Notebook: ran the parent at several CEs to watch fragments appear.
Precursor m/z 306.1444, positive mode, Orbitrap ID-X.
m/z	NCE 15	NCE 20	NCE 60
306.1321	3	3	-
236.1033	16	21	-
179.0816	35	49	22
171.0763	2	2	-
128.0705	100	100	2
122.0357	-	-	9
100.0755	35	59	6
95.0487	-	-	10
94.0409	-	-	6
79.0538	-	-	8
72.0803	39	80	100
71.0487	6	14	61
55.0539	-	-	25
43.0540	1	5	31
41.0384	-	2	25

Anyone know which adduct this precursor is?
[M+H]+
Annotated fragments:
236.1033 C11H14N3O3+; 179.0816 C9H11N2O2+; 100.0755 C5H10NO+; 72.0803 C4H10N+; 71.0487 C4H7O+; 55.0539 C4H7+; 43.0540 C3H7+; 41.0384 C3H5+
What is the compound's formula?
C15H19N3O4
Tentative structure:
COc1ccc(-c2noc(CNC(=O)C(C)C)n2)cc1OC
